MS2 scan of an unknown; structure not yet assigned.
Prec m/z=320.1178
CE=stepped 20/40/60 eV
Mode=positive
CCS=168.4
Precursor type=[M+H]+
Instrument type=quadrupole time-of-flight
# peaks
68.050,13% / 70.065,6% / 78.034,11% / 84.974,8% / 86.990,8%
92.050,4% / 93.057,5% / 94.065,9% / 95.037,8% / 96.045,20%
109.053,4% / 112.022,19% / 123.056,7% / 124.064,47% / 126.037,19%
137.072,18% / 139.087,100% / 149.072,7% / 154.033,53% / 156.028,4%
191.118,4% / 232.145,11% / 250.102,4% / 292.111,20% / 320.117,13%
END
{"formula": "C14H17N5O2S", "smiles": "CN(C)c1ncccc1OC1CCN(C(=O)c2cnns2)C1", "name": "N,N-dimethyl-3-{[1-(1,2,3-thiadiazole-5-carbonyl)pyrrolidin-3-yl]oxy}pyridin-2-amine"}
